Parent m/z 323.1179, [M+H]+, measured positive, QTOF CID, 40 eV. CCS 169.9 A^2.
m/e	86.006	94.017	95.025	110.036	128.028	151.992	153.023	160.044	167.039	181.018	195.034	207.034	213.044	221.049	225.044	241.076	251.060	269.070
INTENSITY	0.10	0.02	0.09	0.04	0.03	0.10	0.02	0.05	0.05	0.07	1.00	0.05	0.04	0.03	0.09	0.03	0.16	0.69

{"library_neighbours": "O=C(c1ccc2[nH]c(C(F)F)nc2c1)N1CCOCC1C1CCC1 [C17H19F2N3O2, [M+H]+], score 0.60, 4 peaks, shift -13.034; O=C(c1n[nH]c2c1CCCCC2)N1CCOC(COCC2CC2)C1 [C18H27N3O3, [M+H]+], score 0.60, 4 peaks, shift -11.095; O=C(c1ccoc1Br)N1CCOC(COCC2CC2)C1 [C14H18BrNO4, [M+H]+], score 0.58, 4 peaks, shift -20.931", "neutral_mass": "322.1100", "formula": "C14H18N4O3S", "fragments": "269.070 C10H13N4O3S+; 251.060 C10H11N4O2S+; 225.044 C8H9N4O2S+; 207.034 C8H7N4OS+; 195.034 C7H7N4OS+; 181.018 C6H5N4OS+; 167.039 C6H7N4S+; 151.992 C5H2N3OS+", "name": "2-[(cyclopropylmethoxy)methyl]-4-[5-(1,2-oxazol-3-yl)-1,3,4-thiadiazol-2-yl]morpholine", "smiles": "c1cc(-c2nnc(N3CCOC(COCC4CC4)C3)s2)no1"}
